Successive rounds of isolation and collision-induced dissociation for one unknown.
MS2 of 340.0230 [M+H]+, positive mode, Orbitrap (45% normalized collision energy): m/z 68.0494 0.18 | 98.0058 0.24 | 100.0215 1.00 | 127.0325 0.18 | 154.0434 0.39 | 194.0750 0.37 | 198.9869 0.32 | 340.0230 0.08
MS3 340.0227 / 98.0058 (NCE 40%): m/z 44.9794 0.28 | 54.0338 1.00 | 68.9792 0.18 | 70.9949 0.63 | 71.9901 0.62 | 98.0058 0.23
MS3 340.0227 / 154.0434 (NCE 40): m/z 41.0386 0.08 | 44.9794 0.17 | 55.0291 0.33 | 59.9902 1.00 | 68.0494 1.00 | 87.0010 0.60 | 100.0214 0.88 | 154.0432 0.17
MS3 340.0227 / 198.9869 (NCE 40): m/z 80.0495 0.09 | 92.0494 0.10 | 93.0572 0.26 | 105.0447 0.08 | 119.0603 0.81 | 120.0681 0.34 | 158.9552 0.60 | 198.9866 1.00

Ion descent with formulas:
C12H15BrN5S+, minus C6H7BrN2 gives C6H8N3S+
C12H15BrN5S+, minus C5H7N3S gives C7H8BrN2+
Give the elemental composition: C12H14BrN5S. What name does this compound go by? 5-{3-[(4-bromo-1H-pyrazol-1-yl)methyl]azetidin-1-yl}-3-cyclopropyl-1,2,4-thiadiazole. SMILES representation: Brc1cnn(CC2CN(c3nc(C4CC4)ns3)C2)c1.
